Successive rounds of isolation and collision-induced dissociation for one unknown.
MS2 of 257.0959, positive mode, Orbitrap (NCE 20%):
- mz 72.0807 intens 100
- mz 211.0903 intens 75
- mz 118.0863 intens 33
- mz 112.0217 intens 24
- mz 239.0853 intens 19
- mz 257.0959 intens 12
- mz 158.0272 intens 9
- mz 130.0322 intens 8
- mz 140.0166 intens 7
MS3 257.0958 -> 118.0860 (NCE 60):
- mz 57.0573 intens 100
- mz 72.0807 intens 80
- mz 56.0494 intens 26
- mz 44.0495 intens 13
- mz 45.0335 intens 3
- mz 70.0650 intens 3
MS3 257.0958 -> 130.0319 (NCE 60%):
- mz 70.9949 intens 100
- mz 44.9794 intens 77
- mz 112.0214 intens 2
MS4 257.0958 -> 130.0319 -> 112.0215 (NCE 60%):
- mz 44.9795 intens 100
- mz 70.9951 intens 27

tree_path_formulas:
C11H17N2O3S+ -(C6H5NOS)-> C5H12NO2+
Give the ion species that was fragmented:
[M+H]+
What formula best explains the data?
C11H16N2O3S
Candidate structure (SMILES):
CCC(C(=O)O)N(C)C(=O)Cc1csc(C)n1
